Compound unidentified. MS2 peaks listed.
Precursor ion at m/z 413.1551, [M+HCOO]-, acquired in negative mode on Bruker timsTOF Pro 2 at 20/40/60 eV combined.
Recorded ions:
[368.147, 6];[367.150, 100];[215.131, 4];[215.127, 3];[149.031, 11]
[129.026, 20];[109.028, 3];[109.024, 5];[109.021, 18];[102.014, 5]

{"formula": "C16H19F3N6O", "smiles": "CN1CCN(c2ccc(NC(=O)c3cnn(CC(F)(F)F)c3)cn2)CC1"}
